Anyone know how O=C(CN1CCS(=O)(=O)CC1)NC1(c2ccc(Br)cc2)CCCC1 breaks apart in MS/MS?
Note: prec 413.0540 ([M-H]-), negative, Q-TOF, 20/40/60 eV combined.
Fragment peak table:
78.9181 -- 121
139.0867 -- 81
154.9492 -- 20
295.0453 -- 999
307.0450 -- 97
321.0612 -- 476
322.0704 -- 21
349.0923 -- 303
413.0533 -- 687
